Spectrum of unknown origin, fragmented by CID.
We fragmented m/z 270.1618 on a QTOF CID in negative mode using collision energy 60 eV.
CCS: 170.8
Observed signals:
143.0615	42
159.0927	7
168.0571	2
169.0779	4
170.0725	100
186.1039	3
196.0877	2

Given [M-H]-, one obtains M = 270.1618 + 1.0073 = 271.1691 Da.
Note: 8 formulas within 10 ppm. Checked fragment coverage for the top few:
C16H21N3O +2.3 ppm, 100%
C14H26NO2P -3.8 ppm, 100%
C15H26ClNO -4.5 ppm, 100%
Fragment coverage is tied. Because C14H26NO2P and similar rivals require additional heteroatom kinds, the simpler C16H21N3O is chosen (+2.3 ppm; RDBE 8).
Diagnostic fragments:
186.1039 C11H12N3-, loss of C5H8O
170.0725 C10H8N3-, loss of C6H12O
169.0779 C11H9N2-, loss of C5H11NO
159.0927 C10H11N2-, loss of C6H9NO
It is (1s,3r)-1-methyl-3-{[6-(propan-2-yl)quinazolin-4-yl]amino}cyclobutan-1-ol, C16H21N3O; SMILES string CC(C)c1ccc2ncnc(NC3CC(C)(O)C3)c2c1.
Stereochemistry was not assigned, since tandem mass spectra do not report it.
